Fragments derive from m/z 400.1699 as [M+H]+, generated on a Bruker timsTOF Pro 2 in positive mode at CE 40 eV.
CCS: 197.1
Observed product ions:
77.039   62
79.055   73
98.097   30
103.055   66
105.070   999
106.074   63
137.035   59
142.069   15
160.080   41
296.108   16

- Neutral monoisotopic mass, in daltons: 399.1617
- Elemental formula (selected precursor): C21H26N3O3S+
- Which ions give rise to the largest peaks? 160.080 C7H14NOS+, 137.035 C6H5N2O2+, 105.070 C8H9+, 103.055 C8H7+, 79.055 C6H7+, 77.039 C6H5+
- Determine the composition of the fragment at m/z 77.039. C6H5+
- what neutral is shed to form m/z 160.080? C14H12N2O2
- Are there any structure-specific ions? 77.039 = phenyl
- What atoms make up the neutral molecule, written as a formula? C21H25N3O3S
- What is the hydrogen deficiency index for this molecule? 11
- Key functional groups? urea; benzene ring; pyridine
- Resolved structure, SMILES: O=C(Nc1ccc(OCCc2ccccc2)nc1)N1CCC2CCC(C1)S2=O
- Chemical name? 9-oxo-N-[6-(2-phenylethoxy)pyridin-3-yl]-9lambda4-thia-3-azabicyclo[4.2.1]nonane-3-carboxamide
